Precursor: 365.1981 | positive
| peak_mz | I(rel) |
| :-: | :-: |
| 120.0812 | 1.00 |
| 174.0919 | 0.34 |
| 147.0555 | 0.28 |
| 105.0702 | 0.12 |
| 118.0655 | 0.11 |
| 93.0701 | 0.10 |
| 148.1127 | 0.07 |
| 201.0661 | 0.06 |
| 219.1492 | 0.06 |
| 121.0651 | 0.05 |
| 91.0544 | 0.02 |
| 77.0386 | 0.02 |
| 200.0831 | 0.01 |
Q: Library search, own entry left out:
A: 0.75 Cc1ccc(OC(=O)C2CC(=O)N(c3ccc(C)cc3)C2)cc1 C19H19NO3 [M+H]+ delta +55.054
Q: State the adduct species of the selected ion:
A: [M+H]+
Q: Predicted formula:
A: C21H24N4O2
Q: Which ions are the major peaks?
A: 174.0919 C11H12NO+; 147.0555 C8H7N2O+; 120.0812 C8H10N+
Q: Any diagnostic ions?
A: 91.0544 = benzyl/tropylium
Q: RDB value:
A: 12
Q: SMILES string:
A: O=c1c2ccccc2ncn1CCC(=O)NCc1ccccc1CN(C)C
Q: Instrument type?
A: Bruker timsTOF Pro 2
Q: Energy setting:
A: 40 eV
Q: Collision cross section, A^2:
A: 179.5
